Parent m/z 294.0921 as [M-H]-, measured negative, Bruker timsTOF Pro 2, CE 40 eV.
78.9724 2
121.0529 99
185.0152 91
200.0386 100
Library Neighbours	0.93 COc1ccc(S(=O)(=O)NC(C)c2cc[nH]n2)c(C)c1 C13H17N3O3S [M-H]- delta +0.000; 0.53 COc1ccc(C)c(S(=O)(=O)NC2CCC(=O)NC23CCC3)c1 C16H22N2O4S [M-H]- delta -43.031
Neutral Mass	295.0991
Candidate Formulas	C13H17N3O3S (+1.1 ppm), C14H10FN7 (+4.1 ppm), C12H22ClNO3S (-5.1 ppm), C10H16ClF2N5O (-6.0 ppm), C9H17N3O8 (-7.4 ppm); 36 CHNOPSFCl formulas within 10 ppm
Formula	C13H17N3O3S
Fragments	200.0386 C8H10NO3S-, 185.0152 C7H7NO3S-
Rdbe	7
Groups	methoxy; sulfonamide; benzene ring; imidazole
Smiles	COc1ccc(S(=O)(=O)NC(C)c2ncc[nH]2)c(C)c1
